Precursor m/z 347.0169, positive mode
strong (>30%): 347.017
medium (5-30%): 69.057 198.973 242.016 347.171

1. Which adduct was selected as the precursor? [M+H]+
2. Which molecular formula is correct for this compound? C11H15BrN4O2S
3. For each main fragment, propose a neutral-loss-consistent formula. 198.973 C6H6BrN3+; 69.057 C4H7N+
4. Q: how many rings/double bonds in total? 6
5. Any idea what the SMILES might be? N1(c2ncc(Br)cn2)CCN(S(=O)(=O)C2CC2)CC1
6. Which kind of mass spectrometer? Orbitrap ID-X
7. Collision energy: NCE 20
